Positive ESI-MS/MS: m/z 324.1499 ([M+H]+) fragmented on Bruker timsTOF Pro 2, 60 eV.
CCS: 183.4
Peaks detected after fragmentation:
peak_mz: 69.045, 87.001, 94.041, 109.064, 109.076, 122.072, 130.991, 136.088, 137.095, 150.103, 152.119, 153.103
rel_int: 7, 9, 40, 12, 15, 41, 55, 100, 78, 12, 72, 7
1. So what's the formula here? C14H21N5O2S
2. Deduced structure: CC(C)n1cnc(S(=O)(=O)Nc2ccnc(C(C)(C)C)n2)c1
